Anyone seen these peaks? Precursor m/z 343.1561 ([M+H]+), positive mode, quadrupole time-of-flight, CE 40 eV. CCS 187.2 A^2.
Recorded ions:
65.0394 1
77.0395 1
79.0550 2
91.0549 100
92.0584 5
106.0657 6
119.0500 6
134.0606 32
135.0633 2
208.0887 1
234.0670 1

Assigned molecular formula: C21H18N4O
Please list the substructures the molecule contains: amide; nitrile; benzene ring; pyridine
Compound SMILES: c1nc(N(Cc2ccccc2)Cc2cccc(C(N)=O)c2)ccc1C#N
